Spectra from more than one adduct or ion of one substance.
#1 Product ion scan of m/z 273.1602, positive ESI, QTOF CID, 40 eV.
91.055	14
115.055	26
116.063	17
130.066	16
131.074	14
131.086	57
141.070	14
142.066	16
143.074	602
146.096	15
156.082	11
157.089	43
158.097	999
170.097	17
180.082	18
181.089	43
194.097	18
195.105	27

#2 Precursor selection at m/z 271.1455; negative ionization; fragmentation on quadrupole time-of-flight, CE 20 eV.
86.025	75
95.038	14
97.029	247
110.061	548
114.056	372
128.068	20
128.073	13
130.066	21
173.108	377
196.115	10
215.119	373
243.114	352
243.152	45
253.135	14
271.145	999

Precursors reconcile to 272.1529 from 273.1602 as [M+H]+; 272.1528 from 271.1455 as [M-H]-.
Formula	C16H20N2O2
Fragments	from the [M+H]+ precursor, 158.097 C11H12N+; 157.089 C11H11N+; 143.074 C10H9N+
Smiles	Cc1cccc2c(CCNC(=O)C3(O)CCC3)c[nH]c12
